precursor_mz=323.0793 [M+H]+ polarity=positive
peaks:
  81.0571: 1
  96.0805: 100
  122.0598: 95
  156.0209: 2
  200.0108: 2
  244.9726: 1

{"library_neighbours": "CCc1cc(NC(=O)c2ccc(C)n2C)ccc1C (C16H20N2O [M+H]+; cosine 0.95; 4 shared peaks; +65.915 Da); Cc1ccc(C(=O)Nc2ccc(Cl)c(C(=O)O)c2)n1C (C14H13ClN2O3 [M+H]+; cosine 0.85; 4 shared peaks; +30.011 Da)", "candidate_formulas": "C15H15ClN2O4 (0.0 ppm), C10H12F2N4O6 (-1.5 ppm), C8H15ClN8O2S (-2.2 ppm), C11H16F2N4OS2 (-4.1 ppm); 40 CHNOPSFCl formulas within 5 ppm", "formula": "C15H15ClN2O4", "precursor_ion": "C15H16ClN2O4+", "groups": "carboxylic acid; amide; benzene ring; aryl chloride", "smiles": "Cc1cc(C(=O)Nc2ccc(OCC(=O)O)c(Cl)c2)c(C)[nH]1", "instrument": "Orbitrap ID-X", "collision_energy": "NCE 30%"}
